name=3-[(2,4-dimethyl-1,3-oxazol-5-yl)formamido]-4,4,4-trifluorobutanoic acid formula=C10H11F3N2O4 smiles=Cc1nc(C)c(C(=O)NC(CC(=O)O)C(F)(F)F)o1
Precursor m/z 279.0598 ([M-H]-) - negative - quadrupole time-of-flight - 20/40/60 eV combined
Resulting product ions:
215.064 999
139.051 597
279.061 527
195.057 179
139.001 132
96.045 123
175.051 77
147.056 44
95.011 40
